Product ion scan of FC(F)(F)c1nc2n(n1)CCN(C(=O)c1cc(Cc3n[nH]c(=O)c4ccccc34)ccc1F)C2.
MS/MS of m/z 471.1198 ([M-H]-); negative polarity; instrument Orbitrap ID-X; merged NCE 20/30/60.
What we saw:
small peaks (0-5%): 145.0402 [C8H5N2O-]; 265.0331; 252.0377
mid-size peaks (5-30%): 217.0334; 136.0123 [C3HF3N3-]; 250.0349; 395.0743; 293.0644; 233.0710; 471.1183 [C22H15F4N6O2-]; 162.0279 [C5H3F3N3-]; 237.0270; 41.9982 [CNO-]; 191.0179; 102.0346; 288.0767; 253.0775
big peaks (30-100%): 451.1123 [C22H14F3N6O2-]; 67.0298; 423.0811 [C20H10F3N6O2-]
